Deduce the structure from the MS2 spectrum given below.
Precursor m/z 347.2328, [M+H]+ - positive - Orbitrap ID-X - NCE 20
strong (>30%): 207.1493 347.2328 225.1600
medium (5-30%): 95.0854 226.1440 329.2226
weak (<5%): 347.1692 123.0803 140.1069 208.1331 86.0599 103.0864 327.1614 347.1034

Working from [M+H]+: M = 347.2328 - 1.0073 = 346.2255 Da.
Tolerance 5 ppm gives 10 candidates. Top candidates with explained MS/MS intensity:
C20H30N2O3 -0.3 ppm, 99%
C13H30N8OS -2.3 ppm, 98%
C14H31N6O2P +2.6 ppm, 96%
Top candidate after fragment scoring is C20H30N2O3 at -0.3 ppm with RDBE 7.
Main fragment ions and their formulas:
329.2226 C20H29N2O2+, loss of water (H2O)
225.1600 C12H21N2O2+, loss of C8H10O
207.1493 C12H19N2O+, loss of C8H12O2
123.0803 C8H11O+, loss of C12H20N2O2
95.0854 C7H11+, loss of C13H20N2O3
With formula C20H30N2O3, the structure that explains the spectrum is O=C(NC1COCC1NC(=O)C1CCC=CCC1)C1CCC=CCC1.
